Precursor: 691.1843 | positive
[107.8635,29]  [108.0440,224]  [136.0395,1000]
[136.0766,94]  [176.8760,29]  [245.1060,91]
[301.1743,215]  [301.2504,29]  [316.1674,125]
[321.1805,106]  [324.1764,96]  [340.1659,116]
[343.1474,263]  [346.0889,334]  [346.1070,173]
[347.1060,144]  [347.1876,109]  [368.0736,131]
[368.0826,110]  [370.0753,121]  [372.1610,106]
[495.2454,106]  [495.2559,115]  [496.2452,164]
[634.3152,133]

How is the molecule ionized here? [2M+H]+. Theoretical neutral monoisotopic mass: 345.0880. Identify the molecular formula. C17H16ClN3O3. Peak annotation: 136.0395 C7H6NO2+, 108.0440 C6H6NO+. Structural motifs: amide, lactam, benzene ring, pyridine, aryl chloride. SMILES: O=C(Cn1ccccc1=O)NC1CCN(c2cccc(Cl)c2)C1=O. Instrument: Bruker timsTOF Pro 2. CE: 20/40/60 eV combined. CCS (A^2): 239.2.
